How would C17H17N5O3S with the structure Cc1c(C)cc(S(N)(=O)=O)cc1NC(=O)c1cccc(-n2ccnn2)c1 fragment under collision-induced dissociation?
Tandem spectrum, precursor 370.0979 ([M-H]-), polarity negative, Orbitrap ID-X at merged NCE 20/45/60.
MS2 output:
mz = np.array([41.998,61.970,77.965,78.973,79.981,116.050,135.092,145.053,146.061,161.071,199.054,205.089,225.033,244.100,245.108,324.081,342.092,370.098])
I = np.array([8,4,6,4,13,20,2,3,3,14,6,3,43,5,9,13,8,100])
